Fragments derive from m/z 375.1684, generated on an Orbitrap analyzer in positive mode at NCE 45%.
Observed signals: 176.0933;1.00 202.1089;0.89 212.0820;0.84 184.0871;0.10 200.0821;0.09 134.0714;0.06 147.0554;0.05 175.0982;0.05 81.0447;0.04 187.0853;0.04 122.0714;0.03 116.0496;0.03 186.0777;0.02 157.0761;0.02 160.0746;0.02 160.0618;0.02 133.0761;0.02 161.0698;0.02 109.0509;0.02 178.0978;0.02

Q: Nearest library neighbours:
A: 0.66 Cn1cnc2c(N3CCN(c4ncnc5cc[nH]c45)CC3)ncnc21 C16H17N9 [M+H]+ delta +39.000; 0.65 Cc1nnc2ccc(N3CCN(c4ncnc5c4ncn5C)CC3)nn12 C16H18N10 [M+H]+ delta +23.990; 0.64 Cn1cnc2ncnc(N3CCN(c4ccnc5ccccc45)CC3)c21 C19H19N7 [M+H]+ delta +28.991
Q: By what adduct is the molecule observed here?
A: [M+H]+
Q: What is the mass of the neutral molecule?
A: 374.1604
Q: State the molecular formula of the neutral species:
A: C19H18N8O
Q: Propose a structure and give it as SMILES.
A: Cc1nc2ncnn2c(N2CC(n3nc(-c4ccncc4)ccc3=O)C2)c1C
